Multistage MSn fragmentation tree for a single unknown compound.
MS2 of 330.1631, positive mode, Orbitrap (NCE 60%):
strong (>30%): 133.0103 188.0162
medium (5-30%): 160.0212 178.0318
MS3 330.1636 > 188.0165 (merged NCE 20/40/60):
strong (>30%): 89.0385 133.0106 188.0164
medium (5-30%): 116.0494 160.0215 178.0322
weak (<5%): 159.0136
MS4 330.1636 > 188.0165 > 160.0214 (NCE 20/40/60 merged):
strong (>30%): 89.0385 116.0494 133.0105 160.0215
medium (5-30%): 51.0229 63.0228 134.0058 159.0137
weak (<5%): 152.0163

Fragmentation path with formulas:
C18H24N3OS+ -(C8H18N2)-> C10H6NOS+ -(CO)-> C9H6NS+
Adduct: [M+H]+
Formula: C18H23N3OS
Name: 1-(2-METHYLPROPYL)-4-[6-(THIOPHEN-2-YL)PYRIDINE-3-CARBONYL]PIPERAZINE
Smiles: CC(C)CN1CCN(C(=O)c2ccc(-c3cccs3)nc2)CC1
